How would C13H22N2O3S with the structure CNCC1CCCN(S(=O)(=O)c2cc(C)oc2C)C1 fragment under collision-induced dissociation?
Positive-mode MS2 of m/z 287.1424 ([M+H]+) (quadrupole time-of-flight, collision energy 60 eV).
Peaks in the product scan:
s (over 30%): 82.066, 111.045, 96.081
m (5 to 30%): 84.081, 95.050, 159.012, 98.097, 80.050, 94.066
w (up to 5%): 117.000, 67.042, 81.057
CCS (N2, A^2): 165.3
